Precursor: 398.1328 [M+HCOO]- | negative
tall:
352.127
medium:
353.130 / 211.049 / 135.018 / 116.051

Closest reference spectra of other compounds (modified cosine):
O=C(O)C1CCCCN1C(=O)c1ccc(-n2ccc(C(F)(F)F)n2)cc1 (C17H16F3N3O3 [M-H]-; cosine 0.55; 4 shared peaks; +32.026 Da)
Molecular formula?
C17H18F3N3O2
In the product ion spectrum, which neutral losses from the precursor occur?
CH2O2 (formic acid from the adduct) to 352.127
Putative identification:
N-(4-hydroxycyclohexyl)-4-[3-(trifluoromethyl)-1H-pyrazol-1-yl]benzamide
Canonical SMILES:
O=C(NC1CCC(O)CC1)c1ccc(-n2ccc(C(F)(F)F)n2)cc1
Which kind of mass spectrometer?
Bruker timsTOF Pro 2
Energy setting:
20/40/60 eV combined
CCS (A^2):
200.0
